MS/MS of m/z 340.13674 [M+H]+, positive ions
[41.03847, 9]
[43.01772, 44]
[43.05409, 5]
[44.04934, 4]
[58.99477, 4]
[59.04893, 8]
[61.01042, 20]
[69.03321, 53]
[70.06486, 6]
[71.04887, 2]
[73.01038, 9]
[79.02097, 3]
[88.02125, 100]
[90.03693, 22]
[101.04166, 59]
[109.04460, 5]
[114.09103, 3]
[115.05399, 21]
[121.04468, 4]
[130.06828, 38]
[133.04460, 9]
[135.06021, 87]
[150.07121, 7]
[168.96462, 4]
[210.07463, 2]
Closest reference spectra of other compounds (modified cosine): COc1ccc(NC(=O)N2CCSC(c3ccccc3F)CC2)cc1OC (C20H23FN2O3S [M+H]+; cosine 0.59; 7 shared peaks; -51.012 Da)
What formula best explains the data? C17H22FNO3S
Key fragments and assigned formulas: 135.06021 C9H8F+, 130.06828 C6H12NS+, 115.05399 C9H7+, 101.04166 C5H9S+, 90.03693 C3H8NS+, 88.02125 C3H6NS+, 69.03321 C4H5O+, 43.01772 C2H3O+
Propose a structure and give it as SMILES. CC(=O)OC(C)(C)C(=O)N1CCSC(c2ccccc2F)CC1
Instrument: Orbitrap ID-X
Which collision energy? NCE 60%
